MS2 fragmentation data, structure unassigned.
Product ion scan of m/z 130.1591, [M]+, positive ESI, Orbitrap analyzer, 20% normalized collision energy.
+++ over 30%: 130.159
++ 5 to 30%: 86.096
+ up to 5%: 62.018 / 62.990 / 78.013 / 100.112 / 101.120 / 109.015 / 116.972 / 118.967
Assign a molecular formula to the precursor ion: C8H20N+. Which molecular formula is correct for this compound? C8H20N+. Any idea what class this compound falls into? Quaternary ammonium salts. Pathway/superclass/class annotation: Fatty acids > Fatty acyls > Hydrocarbons. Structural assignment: CC[N+](CC)(CC)CC. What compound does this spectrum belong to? Tetraethylammonium.
